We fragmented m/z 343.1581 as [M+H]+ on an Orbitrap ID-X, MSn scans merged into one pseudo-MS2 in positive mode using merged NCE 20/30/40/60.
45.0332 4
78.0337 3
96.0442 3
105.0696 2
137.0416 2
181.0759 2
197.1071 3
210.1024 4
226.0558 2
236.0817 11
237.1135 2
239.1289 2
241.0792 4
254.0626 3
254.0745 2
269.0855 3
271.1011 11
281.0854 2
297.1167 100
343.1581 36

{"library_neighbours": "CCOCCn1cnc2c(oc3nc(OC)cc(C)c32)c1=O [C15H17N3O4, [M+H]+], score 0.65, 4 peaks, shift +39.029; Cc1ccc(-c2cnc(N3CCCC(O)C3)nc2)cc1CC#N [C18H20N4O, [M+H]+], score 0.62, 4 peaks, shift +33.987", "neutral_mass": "342.1514", "formula": "C18H22N4OS", "fragments": "297.1167 C16H17N4S+, 271.1011 C14H15N4S+, 45.0332 C2H5O+", "neutral_losses": "C2H6O (ethanol) to 297.1167", "smiles": "CCOCCSc1nnc(C)c2cnn(-c3ccc(C)c(C)c3)c12"}
